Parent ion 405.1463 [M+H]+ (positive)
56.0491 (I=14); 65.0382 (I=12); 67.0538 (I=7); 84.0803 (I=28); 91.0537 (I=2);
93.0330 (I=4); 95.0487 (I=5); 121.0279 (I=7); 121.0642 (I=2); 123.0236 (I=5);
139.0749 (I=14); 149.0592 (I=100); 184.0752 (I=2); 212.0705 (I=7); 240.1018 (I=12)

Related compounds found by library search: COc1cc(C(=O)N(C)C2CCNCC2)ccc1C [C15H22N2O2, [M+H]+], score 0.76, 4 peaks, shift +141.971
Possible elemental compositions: C21H25FN2OS2 (-0.5 ppm), C14H29ClN2O7S (+1.5 ppm), C14H22F5N4O2P (-2.5 ppm), C17H34Cl2O2S2 (+3.2 ppm), C20H24N2O5S (-3.9 ppm); 82 CHNOPSFCl formulas within 5 ppm
Provide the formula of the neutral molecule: C20H24N2O5S
Any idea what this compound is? 3-ethoxy-N-(4-{[(tetrahydro-2-furanylmethyl)amino]sulfonyl}phenyl)benzamide
Give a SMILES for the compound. N(CC1CCCO1)S(=O)(=O)c1ccc(NC(=O)c2cccc(OCC)c2)cc1
Instrument: Orbitrap ID-X
Which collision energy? NCE 60
